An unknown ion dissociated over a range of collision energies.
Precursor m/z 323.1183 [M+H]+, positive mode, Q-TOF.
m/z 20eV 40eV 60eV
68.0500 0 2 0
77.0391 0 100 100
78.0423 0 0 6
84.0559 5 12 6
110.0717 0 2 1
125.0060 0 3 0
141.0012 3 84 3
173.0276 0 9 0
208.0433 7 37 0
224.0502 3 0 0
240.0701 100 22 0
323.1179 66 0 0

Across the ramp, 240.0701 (C11H14NO3S+) is the base peak at the low end and 77.0391 (C6H5+) at the high end.
1. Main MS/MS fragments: 240.0701 C11H14NO3S+; 208.0433 C10H10NO2S+; 141.0012 C6H5O2S+; 84.0559 C3H6N3+; 77.0391 C6H5+
2. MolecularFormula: C14H18N4O3S
3. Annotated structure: C1(c2nncn2C)CC(OC)CN1S(=O)(=O)c1ccccc1
4. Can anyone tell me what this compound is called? 3-[(2S,4R)-1-(benzenesulfonyl)-4-methoxypyrrolidin-2-yl]-4-methyl-4H-1,2,4-triazole
